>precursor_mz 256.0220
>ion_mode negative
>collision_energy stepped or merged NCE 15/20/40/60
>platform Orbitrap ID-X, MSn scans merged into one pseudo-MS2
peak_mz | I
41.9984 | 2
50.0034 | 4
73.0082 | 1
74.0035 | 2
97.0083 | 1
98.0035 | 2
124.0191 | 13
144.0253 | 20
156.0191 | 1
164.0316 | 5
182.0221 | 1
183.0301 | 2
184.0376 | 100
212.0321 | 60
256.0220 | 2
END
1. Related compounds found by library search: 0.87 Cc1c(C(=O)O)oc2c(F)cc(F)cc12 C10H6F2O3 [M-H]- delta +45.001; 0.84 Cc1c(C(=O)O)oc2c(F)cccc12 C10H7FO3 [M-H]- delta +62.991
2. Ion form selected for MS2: [M-H]-
3. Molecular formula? C11H6F3NO3
4. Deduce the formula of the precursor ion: C11H5F3NO3-
5. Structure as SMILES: O=C(O)c1ncoc1-c1cccc(C(F)(F)F)c1
